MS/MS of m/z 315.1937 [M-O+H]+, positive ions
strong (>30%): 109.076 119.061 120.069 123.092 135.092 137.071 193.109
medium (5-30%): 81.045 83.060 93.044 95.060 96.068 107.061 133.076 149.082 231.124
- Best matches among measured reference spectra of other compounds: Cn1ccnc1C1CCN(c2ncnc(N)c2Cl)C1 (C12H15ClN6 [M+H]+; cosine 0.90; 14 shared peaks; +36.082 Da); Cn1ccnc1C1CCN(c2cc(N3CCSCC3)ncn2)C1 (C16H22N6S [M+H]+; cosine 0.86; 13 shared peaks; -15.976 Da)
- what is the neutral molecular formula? C16H22N6O2
- Output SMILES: C(#N)c1ccnc(N2CCN(CCCC(=O)NC(=O)NC)CC2)c1
- Instrument: Bruker timsTOF Pro 2
- Which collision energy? 60 eV
- Collision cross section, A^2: 175.4
